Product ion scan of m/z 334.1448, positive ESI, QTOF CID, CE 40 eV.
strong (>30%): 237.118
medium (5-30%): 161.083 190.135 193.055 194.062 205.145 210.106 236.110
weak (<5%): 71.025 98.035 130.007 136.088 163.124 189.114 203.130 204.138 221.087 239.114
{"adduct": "[M+H]+", "formula": "C14H19N7OS", "smiles": "CCCCc1c(C)nc2nc(SCc3nc(=O)[nH][nH]3)nn2c1C"}
